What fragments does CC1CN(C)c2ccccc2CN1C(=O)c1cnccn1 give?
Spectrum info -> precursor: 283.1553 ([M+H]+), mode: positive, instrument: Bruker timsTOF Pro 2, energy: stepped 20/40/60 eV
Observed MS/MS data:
+++ (>30%): 106.0404,134.0970,144.0814,145.0888,160.1127,164.0828,283.1562. ++ (5-30%): 79.0293,91.0546,118.0656,120.0810,130.0655,132.0813,148.1126. + (<5%): 106.0657,176.1312.
